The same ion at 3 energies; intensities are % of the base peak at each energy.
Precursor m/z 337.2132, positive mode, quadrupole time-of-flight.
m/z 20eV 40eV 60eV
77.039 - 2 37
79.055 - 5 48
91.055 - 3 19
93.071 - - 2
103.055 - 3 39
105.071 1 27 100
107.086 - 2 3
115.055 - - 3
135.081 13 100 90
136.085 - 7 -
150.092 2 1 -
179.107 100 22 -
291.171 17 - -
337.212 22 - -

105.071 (C8H9+) becomes the base peak at high energy, while 179.107 (C11H15O2+) holds that role at low energy.
ADDUCT	[M+H]+
FRAGMENTS	291.171 C16H23N2O3+; 179.107 C11H15O2+; 135.081 C9H11O+; 105.071 C8H9+; 103.055 C8H7+; 91.055 C7H7+; 79.055 C6H7+; 77.039 C6H5+
FORMULA	C18H28N2O4
SMILES	O(C)c1ccc(CN2CCCC(O)(CC(N)=O)C2)cc1COCC
NAME	2-(1-{[3-(ethoxymethyl)-4-methoxyphenyl]methyl}-3-hydroxypiperidin-3-yl)acetamide
